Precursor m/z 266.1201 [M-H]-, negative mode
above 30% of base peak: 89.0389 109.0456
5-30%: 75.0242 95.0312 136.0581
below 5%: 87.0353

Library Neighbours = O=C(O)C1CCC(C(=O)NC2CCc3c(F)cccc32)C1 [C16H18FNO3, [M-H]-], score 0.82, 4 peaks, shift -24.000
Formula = C14H18FNO3
Fragments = 136.0581 C8H7FN-, 109.0456 C7H6F-, 95.0312 C6H4F-, 89.0389 C7H5-, 75.0242 C6H3-
Smiles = O=C(O)CN(Cc1cccc(F)c1)CC1CCCO1
Instrument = Bruker timsTOF Pro 2
Collision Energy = 60 eV
Ccs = 166.7
